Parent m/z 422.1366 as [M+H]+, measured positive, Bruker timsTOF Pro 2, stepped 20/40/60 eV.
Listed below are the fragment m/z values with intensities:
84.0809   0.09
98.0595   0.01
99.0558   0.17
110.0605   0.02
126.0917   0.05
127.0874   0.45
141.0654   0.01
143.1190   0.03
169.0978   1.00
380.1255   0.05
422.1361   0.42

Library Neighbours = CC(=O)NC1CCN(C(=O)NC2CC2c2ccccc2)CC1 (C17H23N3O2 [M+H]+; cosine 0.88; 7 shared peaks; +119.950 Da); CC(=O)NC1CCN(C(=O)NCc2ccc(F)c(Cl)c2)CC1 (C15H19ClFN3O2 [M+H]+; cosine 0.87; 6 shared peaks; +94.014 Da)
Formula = C17H22F3N3O4S
Fragments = 380.1255 C15H21F3N3O3S+, 143.1190 C7H15N2O+, 127.0874 C6H11N2O+, 126.0917 C7H12NO+, 99.0558 C4H7N2O+, 84.0809 C5H10N+
Diagnostic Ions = 84.0809 = tetrahydropyridinium (piperidine type)
Groups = amide; sulfone; urea; benzene ring; piperidine; trifluoromethyl
Smiles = CC(=O)NC1CCN(C(=O)NCc2cc(C(F)(F)F)cc(S(C)(=O)=O)c2)CC1
